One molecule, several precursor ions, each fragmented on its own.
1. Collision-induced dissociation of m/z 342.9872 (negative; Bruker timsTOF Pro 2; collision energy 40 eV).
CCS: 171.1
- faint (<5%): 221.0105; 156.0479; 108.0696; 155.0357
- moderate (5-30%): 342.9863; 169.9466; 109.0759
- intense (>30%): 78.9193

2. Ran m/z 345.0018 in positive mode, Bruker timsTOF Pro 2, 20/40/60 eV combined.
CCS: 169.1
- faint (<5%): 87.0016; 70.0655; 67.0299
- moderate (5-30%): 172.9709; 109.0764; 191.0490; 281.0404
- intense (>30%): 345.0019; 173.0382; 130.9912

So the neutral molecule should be 343.9945 from 342.9872 as [M-H]-; 343.9945 from 345.0018 as [M+H]+.
1. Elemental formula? C11H13BrN4O2S
2. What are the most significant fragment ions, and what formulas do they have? from the [M-H]- precursor, 169.9466 C5H3BrN2-, 109.0759 C6H9N2-, 78.9193 Br-
3. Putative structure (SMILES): CC(C)n1cnc(S(=O)(=O)Nc2cc(Br)ccn2)c1
